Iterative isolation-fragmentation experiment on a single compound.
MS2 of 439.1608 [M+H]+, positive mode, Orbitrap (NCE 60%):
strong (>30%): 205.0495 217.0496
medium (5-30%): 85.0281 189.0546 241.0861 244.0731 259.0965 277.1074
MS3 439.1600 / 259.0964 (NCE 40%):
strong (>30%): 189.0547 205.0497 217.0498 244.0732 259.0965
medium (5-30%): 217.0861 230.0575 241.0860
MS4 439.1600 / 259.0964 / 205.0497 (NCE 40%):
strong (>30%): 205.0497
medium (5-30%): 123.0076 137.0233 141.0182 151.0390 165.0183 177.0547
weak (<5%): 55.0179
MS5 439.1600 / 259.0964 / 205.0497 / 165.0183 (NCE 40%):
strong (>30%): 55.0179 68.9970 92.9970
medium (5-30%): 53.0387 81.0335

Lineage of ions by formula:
C21H27O10+, minus C6H12O6 gives C15H15O4+, minus C4H6 gives C11H9O4+, minus C3H4 gives C8H5O4+
FORMULA	C21H26O10
NP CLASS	Polyketides > Chromanes
SMILES	Cc1cc(=O)c2c(O)c3c(cc2o1)OC(C(C)(C)OC1OC(CO)C(O)C(O)C1O)C3
NAME	Monnieriside g
REPORTED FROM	Cnidium monnieri
